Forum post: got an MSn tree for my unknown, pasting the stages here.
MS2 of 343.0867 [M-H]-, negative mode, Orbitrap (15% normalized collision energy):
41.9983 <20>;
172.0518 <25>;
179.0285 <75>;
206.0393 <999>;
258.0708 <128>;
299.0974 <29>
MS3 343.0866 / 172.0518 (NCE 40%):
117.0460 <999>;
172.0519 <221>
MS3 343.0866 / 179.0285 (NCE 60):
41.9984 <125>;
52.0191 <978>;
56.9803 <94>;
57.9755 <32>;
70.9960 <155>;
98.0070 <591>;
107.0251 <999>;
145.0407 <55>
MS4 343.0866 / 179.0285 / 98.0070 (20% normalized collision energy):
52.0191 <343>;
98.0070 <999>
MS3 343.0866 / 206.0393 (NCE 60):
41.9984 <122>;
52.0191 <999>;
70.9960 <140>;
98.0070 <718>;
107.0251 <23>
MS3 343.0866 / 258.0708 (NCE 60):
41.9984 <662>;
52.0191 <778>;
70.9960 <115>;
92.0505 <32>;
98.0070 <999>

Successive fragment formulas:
C16H15N4O3S-, minus C7H9NO2S gives C9H6N3O-
C16H15N4O3S-, minus C8H8N2O2 gives C8H7N2OS-, minus C4H3NO gives C4H4NS-
C16H15N4O3S-, minus C7H7NO2 gives C9H8N3OS-
C16H15N4O3S-, minus C3H3NO2 gives C13H12N3OS-
1. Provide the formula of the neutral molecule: C16H16N4O3S
2. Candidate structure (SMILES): Cc1csc(CNC(=O)C2CC(C(=O)O)=NN2c2ccccc2)n1
